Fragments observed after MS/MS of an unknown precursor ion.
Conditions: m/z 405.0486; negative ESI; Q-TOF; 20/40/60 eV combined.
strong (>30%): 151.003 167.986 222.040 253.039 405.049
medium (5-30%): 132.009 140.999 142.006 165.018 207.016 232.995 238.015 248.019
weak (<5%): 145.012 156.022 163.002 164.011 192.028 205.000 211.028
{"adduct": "[M-H]-", "formula": "C19H16ClFN2O3S", "smiles": "O(C)c1ccc(Cl)cc1NC(=O)CN(C)C(=O)c1cc2c(F)cccc2s1"}
